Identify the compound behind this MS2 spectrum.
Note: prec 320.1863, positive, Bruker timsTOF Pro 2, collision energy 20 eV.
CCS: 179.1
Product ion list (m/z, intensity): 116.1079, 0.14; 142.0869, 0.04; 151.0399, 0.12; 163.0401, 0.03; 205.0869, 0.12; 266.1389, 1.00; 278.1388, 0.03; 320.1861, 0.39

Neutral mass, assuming [M+H]+: 320.1863 - 1.0073 = 319.1790 Da.
Only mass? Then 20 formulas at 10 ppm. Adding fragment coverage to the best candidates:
C11H25N7O2S -0.1 ppm, 90%
C18H25NO4 +2.1 ppm, 88%
C13H26ClN5O2 +4.8 ppm, 90%
C11H22FN7O3 +6.9 ppm, 80%
Rather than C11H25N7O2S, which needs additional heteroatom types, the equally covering C18H25NO4 is selected (+2.1 ppm, RDBE 7).
Breaking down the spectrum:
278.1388 C15H20NO4+, loss of C3H6
266.1389 C14H20NO4+, loss of C4H6
205.0869 C12H13O3+, loss of C6H13NO
163.0401 C9H7O3+, loss of C9H19NO
151.0399 C8H7O3+, loss of C10H19NO
142.0869 C7H12NO2+, loss of C11H14O2
116.1079 C6H14NO+, loss of C12H12O3
Each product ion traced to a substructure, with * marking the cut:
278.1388 *COc1cc(OC)ccc1C(=O)N1CCC(CO)CC1
266.1389 *Oc1cc(OC)ccc1C(=O)N1CCC(CO)CC1
205.0869 *C(=O)c1ccc(OC)cc1OCC1CC1
163.0401 *COc1cc(OC)ccc1C(*)=O
Final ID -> COc1ccc(C(=O)N2CCC(CO)CC2)c(OCC2CC2)c1 | C18H25NO4
